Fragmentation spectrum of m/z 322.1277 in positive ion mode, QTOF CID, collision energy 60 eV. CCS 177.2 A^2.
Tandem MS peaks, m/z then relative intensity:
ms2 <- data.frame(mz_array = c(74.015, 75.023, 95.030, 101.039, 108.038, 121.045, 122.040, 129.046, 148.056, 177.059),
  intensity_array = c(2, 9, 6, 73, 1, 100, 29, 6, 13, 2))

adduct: [M+H]+
neutral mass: 321.1199
precursor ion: C17H21FNO2S+
fragments: 148.056 C9H7FN+, 95.030 C6H4F+, 75.023 C6H3+
formula: C17H20FNO2S
rdbe: 8
groups: benzene ring; aryl fluoride
smiles: O=S(Cc1coc(-c2ccc(F)cc2)n1)CC1CCCCC1
